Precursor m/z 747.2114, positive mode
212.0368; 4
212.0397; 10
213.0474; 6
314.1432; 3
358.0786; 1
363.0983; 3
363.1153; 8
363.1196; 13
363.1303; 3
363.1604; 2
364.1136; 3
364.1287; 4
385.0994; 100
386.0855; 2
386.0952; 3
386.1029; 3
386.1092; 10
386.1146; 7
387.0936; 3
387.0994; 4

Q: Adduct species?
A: [2M+Na]+
Q: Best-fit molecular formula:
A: C18H19FN2O3S
Q: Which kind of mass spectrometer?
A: Bruker timsTOF Pro 2
Q: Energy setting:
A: 60 eV
Q: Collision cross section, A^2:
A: 265.5
